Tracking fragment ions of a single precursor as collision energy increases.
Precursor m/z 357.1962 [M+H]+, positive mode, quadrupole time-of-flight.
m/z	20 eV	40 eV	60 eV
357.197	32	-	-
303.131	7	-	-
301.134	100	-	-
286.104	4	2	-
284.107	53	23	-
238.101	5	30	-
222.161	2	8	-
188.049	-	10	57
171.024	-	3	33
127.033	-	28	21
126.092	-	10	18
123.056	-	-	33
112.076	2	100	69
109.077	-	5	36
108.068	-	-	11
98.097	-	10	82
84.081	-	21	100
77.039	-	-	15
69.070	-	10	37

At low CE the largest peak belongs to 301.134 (C12H21N4O3S+); by high CE, 84.081 (C5H10N+) is largest.
{"fragments": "301.134 C12H21N4O3S+, 284.107 C12H18N3O3S+, 238.101 C11H16N3OS+, 188.049 C6H10N3O2S+, 127.033 C5H7N2S+, 126.092 C7H12NO+, 112.076 C6H10NO+, 109.077 C6H9N2+", "formula": "C16H28N4O3S", "smiles": "Cc1nn(CC(=O)N2CCCCC2)c(C)c1S(=O)(=O)NC(C)(C)C", "name": "N-tert-butyl-3,5-dimethyl-1-[2-oxo-2-(piperidin-1-yl)ethyl]-1H-pyrazole-4-sulfonamide"}
